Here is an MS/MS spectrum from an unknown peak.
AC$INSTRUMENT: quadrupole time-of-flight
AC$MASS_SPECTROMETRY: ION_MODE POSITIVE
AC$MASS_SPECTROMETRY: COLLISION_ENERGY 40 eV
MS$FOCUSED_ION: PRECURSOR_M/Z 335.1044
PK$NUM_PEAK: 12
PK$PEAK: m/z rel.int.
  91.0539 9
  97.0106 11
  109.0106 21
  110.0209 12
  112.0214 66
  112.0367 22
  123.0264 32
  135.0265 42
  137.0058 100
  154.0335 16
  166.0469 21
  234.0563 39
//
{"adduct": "[M+H]+", "precursor_ion": "C14H18F3N2O2S+", "formula": "C14H17F3N2O2S", "smiles": "CC(=O)NC(CC(=O)N(CC(F)(F)F)C1CC1)c1cccs1"}
